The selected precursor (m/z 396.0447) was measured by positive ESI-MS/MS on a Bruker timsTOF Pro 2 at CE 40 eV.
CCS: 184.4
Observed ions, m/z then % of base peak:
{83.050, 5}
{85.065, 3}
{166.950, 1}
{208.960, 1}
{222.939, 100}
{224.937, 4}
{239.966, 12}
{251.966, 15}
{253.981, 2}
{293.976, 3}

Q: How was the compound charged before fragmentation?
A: [M+H]+
Q: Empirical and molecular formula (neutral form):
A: C17H18BrNO5
Q: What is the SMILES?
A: c12ccc(Br)cc1cc(C(=O)N(CCC(=O)O)C1CCOCC1)o2
